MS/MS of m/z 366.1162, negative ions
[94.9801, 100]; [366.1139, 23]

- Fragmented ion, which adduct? [M+Cl]-
- What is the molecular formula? C16H21N5OS
- MS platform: Orbitrap ID-X
- Collision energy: 15% (normalized)
